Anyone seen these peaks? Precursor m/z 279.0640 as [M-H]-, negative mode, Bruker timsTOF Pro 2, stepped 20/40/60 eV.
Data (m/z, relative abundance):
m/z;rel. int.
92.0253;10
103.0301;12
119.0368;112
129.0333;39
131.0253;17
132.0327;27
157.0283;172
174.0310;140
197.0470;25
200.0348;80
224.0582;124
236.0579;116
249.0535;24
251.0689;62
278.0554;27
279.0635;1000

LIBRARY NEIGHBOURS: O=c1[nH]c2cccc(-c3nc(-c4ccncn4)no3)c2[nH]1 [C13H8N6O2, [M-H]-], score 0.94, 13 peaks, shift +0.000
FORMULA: C13H8N6O2
FRAGMENTS: 251.0689 C12H7N6O-, 200.0348 C9H4N4O2-, 119.0368 C5H3N4-
NEUTRAL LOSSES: CO (carbon monoxide) to 251.0689
RDBE: 13
SMILES: O=c1[nH]c2cccc(-c3nc(-c4cnccn4)no3)c2[nH]1
NAME: 4-[3-(pyrazin-2-yl)-1,2,4-oxadiazol-5-yl]-2,3-dihydro-1H-1,3-benzodiazol-2-one
